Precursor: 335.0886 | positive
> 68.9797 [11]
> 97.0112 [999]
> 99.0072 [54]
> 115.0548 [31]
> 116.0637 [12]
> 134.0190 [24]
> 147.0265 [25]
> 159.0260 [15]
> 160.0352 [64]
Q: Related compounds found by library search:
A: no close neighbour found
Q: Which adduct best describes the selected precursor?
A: [M+H]+
Q: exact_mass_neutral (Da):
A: 334.0810
Q: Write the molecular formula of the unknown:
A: C16H18N2O2S2
Q: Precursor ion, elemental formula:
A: C16H19N2O2S2+
Q: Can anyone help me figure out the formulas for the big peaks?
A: 97.0112 C5H5S+
Q: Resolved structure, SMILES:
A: O=C(NCc1ccsc1)C1(C(=O)NCc2ccsc2)CCC1
Q: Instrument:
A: Bruker timsTOF Pro 2
Q: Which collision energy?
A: 60 eV
Q: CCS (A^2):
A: 182.7
